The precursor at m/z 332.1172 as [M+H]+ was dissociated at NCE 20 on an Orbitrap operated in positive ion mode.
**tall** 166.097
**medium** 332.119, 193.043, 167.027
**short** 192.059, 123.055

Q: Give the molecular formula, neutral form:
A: C15H17N5O2S
Q: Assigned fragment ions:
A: 193.043 C9H9N2OS+, 167.027 C7H7N2OS+, 166.097 C8H12N3O+
Q: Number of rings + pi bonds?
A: 10
Q: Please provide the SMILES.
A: c1cnn(CC)c1C(=O)NCCn1c(C)nc2sccc2c1=O
